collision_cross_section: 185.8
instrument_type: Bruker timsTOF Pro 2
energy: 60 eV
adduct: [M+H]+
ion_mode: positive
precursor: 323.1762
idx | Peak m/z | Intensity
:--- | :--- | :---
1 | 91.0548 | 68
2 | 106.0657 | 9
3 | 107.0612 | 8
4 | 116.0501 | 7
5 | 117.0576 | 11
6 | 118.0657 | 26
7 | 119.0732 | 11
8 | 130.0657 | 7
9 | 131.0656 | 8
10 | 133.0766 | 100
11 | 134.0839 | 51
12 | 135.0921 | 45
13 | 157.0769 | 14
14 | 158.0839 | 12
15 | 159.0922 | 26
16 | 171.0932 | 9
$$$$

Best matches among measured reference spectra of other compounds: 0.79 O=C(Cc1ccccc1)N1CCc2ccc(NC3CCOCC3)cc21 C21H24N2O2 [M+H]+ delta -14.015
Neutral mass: 322.1681
Which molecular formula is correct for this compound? C20H22N2O2
Structure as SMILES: O=C(Cc1ccccc1)N1CCc2ccc(NC3CCOC3)cc21
